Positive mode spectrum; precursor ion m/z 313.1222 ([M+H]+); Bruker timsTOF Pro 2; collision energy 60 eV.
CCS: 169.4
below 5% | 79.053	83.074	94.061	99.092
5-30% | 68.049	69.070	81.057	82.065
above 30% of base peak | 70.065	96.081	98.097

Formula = C14H20N2O4S
Smiles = CN1CCC(N(C)S(=O)(=O)c2cccc(C(=O)O)c2)CC1
